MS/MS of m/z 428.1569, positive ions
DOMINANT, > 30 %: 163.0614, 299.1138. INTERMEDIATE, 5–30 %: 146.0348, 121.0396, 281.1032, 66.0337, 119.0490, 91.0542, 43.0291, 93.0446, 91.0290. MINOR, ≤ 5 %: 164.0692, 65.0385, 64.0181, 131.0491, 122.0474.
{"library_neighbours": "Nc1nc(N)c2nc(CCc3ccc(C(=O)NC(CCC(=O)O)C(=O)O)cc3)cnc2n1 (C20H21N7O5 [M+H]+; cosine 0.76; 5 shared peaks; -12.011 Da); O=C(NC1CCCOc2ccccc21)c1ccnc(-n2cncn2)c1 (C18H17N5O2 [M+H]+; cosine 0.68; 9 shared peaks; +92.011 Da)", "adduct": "[M+H]+", "candidate_formulas": "C13H26F4N3O6P (+0.2 ppm), C20H21N5O6 (+1.0 ppm), C11H27ClFN5O9 (+3.5 ppm), C13H23F6N5O2S (+4.6 ppm); 93 CHNOPSFCl formulas within 5 ppm", "formula": "C20H21N5O6", "diagnostic_ions": "91.0542 = benzyl/tropylium", "smiles": "NC1=NC(=O)C2C(CCc3ccc(C(=O)NC(CCC(=O)O)C(=O)O)cc3)=CN=C2N1", "name": "Pemetrexed (disodium hemipenta", "instrument": "Orbitrap ID-X, MSn scans merged into one pseudo-MS2", "collision_energy": "NCE 20/30/40/60 merged"}
